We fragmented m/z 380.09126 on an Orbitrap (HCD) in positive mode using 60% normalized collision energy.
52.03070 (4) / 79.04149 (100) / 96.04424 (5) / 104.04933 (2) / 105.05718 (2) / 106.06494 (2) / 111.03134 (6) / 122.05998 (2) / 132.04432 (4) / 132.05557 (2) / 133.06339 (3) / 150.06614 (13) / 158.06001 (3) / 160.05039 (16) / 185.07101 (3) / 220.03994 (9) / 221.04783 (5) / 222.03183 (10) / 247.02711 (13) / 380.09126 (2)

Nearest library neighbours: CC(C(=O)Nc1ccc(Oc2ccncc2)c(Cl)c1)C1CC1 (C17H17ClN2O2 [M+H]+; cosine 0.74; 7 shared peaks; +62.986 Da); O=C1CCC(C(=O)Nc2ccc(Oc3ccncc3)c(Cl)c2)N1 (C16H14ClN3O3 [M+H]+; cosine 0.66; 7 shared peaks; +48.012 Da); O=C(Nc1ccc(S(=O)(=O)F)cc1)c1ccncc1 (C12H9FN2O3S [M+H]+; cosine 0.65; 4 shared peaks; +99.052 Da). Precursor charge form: [M+H]+. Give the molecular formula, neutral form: C19H14ClN5O2. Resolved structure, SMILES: Cc1[nH]nc2ncc(C(=O)Nc3ccc(Oc4ccncc4)c(Cl)c3)cc12.
